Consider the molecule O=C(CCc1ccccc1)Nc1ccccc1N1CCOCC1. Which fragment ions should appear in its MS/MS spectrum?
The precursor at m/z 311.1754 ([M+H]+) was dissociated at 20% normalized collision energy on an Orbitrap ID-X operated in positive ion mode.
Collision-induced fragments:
| Peak | ProductMz | Relative % | ion |
| ----- | ----- | ----- | ----- |
| 1 | 105.0696 | 10 | C8H9+ |
| 2 | 179.1177 | 22 | C10H15N2O+ |
| 3 | 188.0942 | 5 | C11H12N2O+ |
| 4 | 293.1646 | 7 | C19H21N2O+ |
| 5 | 311.1750 | 100 | C19H23N2O2+ |
